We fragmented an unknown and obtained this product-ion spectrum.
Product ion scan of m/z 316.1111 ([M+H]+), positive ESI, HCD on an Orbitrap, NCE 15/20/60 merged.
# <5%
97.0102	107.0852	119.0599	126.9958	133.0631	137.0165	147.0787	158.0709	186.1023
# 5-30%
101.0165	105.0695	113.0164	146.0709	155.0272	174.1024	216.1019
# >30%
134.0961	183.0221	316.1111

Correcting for [M+H]+, the parent compound comes out at 316.1111 - 1.0073 = 315.1038 Da.
There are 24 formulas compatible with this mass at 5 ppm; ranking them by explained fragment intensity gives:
C16H17N3O2S -1.0 ppm, 100%
C13H18FN3O3S -4.7 ppm, 100%
C9H17N9S2 -3.2 ppm, 89%
C8H19ClFN7OS -1.9 ppm, 81%
Fragment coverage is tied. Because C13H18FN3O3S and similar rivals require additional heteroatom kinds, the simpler C16H17N3O2S is chosen (-1.0 ppm; RDBE 10).
Diagnostic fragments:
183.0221 C7H7N2O2S+, loss of C9H11N
155.0272 C6H7N2OS+, loss of C10H11NO
134.0961 C9H12N+, loss of C7H6N2O2S
105.0695 C8H9+, loss of C8H9N3O2S
101.0165 C3H5N2S+, loss of C13H13NO2
Give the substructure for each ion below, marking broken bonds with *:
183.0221 *C(=O)CC(*)C(=O)Nc1nccs1
134.0961 *CN(*)c1ccc(C)cc1C
105.0695 *c1ccc(C)cc1C
101.0165 *Nc1nccs1
The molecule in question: 1-(2,4-dimethylphenyl)-5-oxo-N-(1,3-thiazol-2-yl)pyrrolidine-3-carboxamide (C16H17N3O2S), SMILES c1cc(C)cc(C)c1N1CC(C(=O)Nc2nccs2)CC1=O.
